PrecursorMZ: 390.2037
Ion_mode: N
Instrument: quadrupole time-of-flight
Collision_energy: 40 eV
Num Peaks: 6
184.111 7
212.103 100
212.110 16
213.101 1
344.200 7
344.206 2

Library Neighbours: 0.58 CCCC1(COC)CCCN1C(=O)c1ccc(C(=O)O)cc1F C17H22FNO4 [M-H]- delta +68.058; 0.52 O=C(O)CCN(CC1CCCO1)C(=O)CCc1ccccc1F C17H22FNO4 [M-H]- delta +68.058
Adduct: [M+HCOO]-
Formula: C19H27N3O3
Fragments: 344.200 C19H26N3O3-; 212.103 C9H14N3O3-; 184.111 C8H14N3O2-
Smiles: O=C(CNC(=O)C1(c2ccccc2)CCC1)NCCN1CCOCC1
